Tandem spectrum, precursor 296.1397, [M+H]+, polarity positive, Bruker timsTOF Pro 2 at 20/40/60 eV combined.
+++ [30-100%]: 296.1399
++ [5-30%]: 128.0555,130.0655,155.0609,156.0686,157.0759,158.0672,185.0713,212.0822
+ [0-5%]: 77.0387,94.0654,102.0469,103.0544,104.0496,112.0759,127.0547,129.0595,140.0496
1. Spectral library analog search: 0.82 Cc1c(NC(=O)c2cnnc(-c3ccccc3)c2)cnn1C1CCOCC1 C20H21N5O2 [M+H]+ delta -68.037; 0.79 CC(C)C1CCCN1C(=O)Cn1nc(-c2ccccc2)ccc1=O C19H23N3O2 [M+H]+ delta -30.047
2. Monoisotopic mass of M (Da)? 295.1321
3. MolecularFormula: C17H17N3O2
4. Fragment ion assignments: 212.0822 C12H10N3O+; 185.0713 C11H9N2O+; 157.0759 C10H9N2+; 156.0686 C10H8N2+; 155.0609 C10H7N2+; 140.0496 C10H6N+; 77.0387 C6H5+
5. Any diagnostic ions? 77.0387 = phenyl
6. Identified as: 5-(6-phenylpyridazine-4-carbonyl)-5-azaspiro[2.4]heptan-7-ol
7. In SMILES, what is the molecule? c1cccc(-c2cc(C(=O)N3CC(O)C4(CC4)C3)cnn2)c1
